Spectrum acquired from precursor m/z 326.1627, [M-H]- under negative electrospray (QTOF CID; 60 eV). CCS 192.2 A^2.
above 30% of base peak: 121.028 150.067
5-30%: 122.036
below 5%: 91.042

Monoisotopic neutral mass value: 327.1695. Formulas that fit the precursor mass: C17H21N5O2 (+1.4 ppm), C15H26N3O3P (-3.7 ppm), C11H23F2N5O4 (-5.6 ppm), C14H25N5O2S (-8.9 ppm), C14H31ClNO3P (-9.3 ppm); 30 CHNOPSFCl formulas within 10 ppm. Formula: C17H21N5O2. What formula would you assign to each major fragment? 150.067 C7H8N3O-, 122.036 C5H4N3O-. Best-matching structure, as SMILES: CCCc1cc(NC(=O)c2cccc(N3CCCNC3=O)c2)n[nH]1.
